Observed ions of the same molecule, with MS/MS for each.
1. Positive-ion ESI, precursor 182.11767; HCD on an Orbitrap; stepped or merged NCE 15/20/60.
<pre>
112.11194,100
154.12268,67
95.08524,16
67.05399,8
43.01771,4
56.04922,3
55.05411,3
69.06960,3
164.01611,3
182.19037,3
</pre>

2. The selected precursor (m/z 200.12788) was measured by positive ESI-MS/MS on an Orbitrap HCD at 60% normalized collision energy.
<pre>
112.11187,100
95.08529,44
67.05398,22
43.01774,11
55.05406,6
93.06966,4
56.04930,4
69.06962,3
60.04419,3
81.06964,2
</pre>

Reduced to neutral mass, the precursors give 199.1210 from 182.11767 as [M+H-H2O]+, 199.1206 from 200.12788 as [M+H]+.
Formula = C10H17NO3
Fragments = from the [M+H-H2O]+ precursor, 154.12268 C9H16NO+; 112.11194 C7H14N+; 95.08524 C7H11+; 67.05399 C5H7+; 43.01771 C2H3O+
Smiles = CC(=O)NC1(C(=O)O)CCCCCC1
